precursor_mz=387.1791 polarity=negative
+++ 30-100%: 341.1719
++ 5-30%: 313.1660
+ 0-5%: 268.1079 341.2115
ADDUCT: [M+HCOO]-
NEUTRAL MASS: 342.1804
FORMULA: C17H22N6O2
PRECURSOR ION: C18H23N6O4-
FRAGMENTS: 341.1719 C17H21N6O2-
GROUPS: amide, benzene ring
SMILES: CN(C)C(=O)c1nnn(-c2ccc(NC(=O)CC3CCCC3)cc2)n1
INSTRUMENT: Orbitrap ID-X
COLLISION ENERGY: NCE 15%
